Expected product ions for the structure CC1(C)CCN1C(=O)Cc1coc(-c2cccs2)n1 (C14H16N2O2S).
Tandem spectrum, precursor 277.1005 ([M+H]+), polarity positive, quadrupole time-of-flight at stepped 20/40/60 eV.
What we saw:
69.0701 42 C5H9+
109.0114 999
110.9907 275
136.0224 200 C7H6NS+
164.0173 269 C8H6NOS+
192.0120 780 C9H6NO2S+
194.0092 57
209.0385 607 C9H9N2O2S+
211.0342 35
221.0384 558 C10H9N2O2S+
223.0348 37
277.1006 299 C14H17N2O2S+
